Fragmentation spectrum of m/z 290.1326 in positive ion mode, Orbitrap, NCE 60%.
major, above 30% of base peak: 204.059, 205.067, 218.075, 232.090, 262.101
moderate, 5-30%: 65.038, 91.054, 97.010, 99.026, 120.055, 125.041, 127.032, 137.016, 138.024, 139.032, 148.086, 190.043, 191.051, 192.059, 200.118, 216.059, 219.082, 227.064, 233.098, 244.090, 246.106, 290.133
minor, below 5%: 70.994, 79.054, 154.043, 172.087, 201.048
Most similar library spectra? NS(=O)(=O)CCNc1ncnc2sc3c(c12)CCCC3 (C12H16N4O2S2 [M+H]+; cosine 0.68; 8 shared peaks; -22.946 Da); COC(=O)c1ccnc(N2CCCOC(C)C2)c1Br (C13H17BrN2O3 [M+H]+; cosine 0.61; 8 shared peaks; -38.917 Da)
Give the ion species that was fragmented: [M+H]+
Theoretical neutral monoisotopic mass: 289.1249
So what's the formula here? C15H19N3OS
Which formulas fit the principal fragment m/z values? 262.101 C13H16N3OS+; 205.067 C10H11N3S+; 204.059 C10H10N3S+
Mass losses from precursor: C2H4 (ethylene) to 262.101
How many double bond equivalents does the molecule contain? 8
Detected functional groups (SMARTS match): pyridine, thiazole
Structure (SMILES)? C1CC(c2csc(-c3ccnc(NCC)c3)n2)CCO1
